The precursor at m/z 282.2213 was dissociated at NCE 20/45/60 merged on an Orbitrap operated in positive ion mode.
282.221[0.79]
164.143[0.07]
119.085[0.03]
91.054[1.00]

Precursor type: [M+H]+
So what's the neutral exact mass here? 281.2143
MolecularFormula: C20H27N
Main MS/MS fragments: 164.143 C11H18N+; 91.054 C7H7+
Structure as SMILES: C(CCN(CC)CCCc1ccccc1)c1ccccc1
What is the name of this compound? Alverine
